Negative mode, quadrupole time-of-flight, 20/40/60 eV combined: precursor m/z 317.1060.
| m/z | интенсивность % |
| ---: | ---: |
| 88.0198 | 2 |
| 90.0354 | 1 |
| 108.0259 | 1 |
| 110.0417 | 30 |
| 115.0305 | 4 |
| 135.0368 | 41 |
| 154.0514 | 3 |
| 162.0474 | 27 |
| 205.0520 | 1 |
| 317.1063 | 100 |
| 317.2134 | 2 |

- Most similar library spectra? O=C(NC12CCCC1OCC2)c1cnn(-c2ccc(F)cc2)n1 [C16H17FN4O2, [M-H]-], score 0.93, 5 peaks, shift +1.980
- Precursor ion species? [M-H]-
- Which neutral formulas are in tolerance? C7H17ClF2N8O2 (+0.5 ppm), C15H15FN4O3 (+1.4 ppm), C18H14N4O2 (+5.0 ppm), C15H18ClF3N2 (+7.0 ppm), C10H21F2N2O5P (-7.4 ppm); 61 CHNOPSFCl formulas within 10 ppm
- Molecular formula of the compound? C15H15FN4O3
- Annotate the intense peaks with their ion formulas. 162.0474 C8H5FN3-, 154.0514 C7H8NO3-
- Which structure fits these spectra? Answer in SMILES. O=C(NC1CCC(C(=O)O)C1)c1cnn(-c2ccc(F)cc2)n1
